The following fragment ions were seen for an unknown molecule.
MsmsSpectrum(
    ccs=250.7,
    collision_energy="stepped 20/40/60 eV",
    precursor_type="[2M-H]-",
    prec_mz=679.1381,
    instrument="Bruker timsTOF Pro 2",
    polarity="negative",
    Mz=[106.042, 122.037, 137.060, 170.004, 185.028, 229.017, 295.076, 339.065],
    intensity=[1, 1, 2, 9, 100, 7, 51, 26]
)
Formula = C14H16N2O6S
Smiles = CCc1oncc1NS(=O)(=O)c1ccc(OC)c(CC(=O)O)c1
Name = 2-{5-[(5-ethyl-1,2-oxazol-4-yl)sulfamoyl]-2-methoxyphenyl}acetic acid
